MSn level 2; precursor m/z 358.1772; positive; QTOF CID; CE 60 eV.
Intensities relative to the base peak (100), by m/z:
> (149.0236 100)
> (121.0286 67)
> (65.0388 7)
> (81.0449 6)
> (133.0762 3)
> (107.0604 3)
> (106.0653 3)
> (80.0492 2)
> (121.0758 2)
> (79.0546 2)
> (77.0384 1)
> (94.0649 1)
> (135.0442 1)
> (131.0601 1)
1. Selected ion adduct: [M+H]+
2. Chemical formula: C19H23N3O4
3. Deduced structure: CC(C)n1cc(C2CN(C(=O)c3ccc4c(c3)OCO4)CC2CO)cn1
